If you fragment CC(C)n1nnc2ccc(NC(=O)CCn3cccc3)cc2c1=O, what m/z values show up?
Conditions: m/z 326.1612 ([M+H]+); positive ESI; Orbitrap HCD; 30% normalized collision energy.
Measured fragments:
```
(80.0493 999)
(107.0602 37)
(122.0599 341)
(135.0551 100)
(159.0916 117)
(177.1023 74)
(185.0709 22)
(186.1027 23)
(189.0657 23)
(197.0708 68)
(213.1023 21)
(214.0975 110)
(228.1133 30)
(238.0976 55)
(256.1082 516)
(280.1447 34)
(284.1145 117)
(326.1607 57)
```
